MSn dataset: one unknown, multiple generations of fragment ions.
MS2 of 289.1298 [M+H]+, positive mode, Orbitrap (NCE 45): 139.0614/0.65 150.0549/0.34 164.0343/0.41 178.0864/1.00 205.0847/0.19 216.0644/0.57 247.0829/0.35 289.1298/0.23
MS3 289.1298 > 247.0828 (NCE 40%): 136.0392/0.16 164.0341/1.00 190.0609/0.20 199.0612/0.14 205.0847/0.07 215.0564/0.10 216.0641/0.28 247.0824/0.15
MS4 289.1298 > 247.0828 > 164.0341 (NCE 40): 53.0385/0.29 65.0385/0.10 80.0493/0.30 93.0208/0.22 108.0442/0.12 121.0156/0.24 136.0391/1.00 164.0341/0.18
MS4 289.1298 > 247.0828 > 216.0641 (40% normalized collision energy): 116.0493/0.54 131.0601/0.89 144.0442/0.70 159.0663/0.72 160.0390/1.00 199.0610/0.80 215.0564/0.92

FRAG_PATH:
C14H17N4O3+ -(C3H6)-> C11H11N4O3+ -(C3H5N3)-> C8H6NO3+
C14H17N4O3+ -(C3H6)-> C11H11N4O3+ -(CH3O)-> C10H8N4O2+
formula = C14H16N4O3
smiles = COc1ccc2c(c1)N(C(=O)c1cnnn1C)CC(C)O2
